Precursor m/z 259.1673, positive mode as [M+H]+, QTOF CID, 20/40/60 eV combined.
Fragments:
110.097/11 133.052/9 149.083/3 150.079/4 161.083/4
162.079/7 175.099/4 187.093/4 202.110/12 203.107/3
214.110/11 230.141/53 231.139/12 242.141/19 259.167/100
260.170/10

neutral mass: 258.1593
precursor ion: C13H19N6+
fragments: 242.141 C13H16N5+; 231.139 C11H15N6+; 230.141 C12H16N5+; 202.110 C10H12N5+; 110.097 C7H12N+
neutral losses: H3N (ammonia) to 242.141; C2H4 (ethylene) to 231.139
formula: C13H18N6
rdbe: 8
groups: secondary amine, aniline nitrogen, piperidine, pyrrolidine, pyrazole, pyrimidine
smiles: Cn1ncc2c(N3CCCC4NCCC43)ncnc21
